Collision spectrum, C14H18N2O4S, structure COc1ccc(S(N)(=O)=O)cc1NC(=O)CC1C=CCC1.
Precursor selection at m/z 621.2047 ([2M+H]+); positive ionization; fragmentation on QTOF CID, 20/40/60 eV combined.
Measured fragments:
(311.106 100) <C14H19N2O4S+>
(150.055 16) <C8H8NO2+>
(213.001 14)
(188.106 12) <C12H14NO+>
(212.998 11) <C7H5N2O4S+>
(294.080 11) <C14H16NO4S+>
